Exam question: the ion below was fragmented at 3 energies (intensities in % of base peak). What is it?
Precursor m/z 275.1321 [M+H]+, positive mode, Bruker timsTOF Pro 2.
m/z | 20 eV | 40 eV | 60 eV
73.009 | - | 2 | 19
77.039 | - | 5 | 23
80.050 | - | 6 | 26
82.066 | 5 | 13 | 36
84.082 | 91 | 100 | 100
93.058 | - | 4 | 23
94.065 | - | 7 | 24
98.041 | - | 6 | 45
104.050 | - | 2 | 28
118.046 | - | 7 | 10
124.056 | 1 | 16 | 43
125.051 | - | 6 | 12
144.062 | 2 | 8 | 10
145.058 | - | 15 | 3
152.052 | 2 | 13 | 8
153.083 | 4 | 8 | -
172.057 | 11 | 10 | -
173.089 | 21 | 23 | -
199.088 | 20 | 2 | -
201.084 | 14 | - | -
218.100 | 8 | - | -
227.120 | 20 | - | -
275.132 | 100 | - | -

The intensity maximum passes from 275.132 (C11H17F2N4O2+) at low energy to 84.082 (C5H10N+) at high energy.
Neutral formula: C11H16F2N4O2
Connectivity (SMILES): CCOC(=O)c1nnn(C2CCNCC2)c1C(F)F
